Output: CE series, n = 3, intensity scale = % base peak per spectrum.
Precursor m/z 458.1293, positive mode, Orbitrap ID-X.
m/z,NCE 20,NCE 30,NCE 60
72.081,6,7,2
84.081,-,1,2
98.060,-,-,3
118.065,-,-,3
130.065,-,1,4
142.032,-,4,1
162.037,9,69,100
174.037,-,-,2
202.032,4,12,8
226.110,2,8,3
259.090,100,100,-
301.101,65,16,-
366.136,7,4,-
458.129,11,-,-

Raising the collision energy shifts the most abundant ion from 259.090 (C14H15N2OS+) to 162.037 (C9H8NS+).
Adduct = [M+H]+
Fragments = 301.101 C16H17N2O2S+, 259.090 C14H15N2OS+, 202.032 C11H8NOS+, 162.037 C9H8NS+
Formula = C23H24ClN3O3S
Smiles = COc1ccc(Cl)cc1NC(=O)CSc1cn(CC(=O)N2CCCC2)c2ccccc12
